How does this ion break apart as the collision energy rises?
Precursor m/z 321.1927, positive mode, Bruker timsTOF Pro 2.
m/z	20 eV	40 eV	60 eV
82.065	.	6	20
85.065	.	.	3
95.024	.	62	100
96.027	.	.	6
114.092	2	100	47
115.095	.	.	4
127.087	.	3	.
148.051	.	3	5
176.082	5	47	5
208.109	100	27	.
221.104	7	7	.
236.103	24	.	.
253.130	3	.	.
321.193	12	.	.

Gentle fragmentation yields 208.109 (C10H14N3O2+) as the main ion, while stronger fragmentation makes 95.024 (C4H3N2O+) the main ion.
Q: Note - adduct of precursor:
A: [M+H]+
Q: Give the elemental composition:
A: C16H24N4O3
Q: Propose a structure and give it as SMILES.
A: O=C(N)C1(COC)CCCN1C(=O)c1ccnn1C1CCCC1
Q: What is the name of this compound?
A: 1-(1-cyclopentyl-1H-pyrazole-5-carbonyl)-2-(methoxymethyl)pyrrolidine-2-carboxamide
